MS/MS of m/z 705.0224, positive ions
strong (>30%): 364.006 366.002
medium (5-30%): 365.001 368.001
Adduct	[2M+Na]+
Neutral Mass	341.0156
Formula	C14H13Cl2N3OS
Instrument	Bruker timsTOF Pro 2
Collision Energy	20/40/60 eV combined
Ccs	273.6
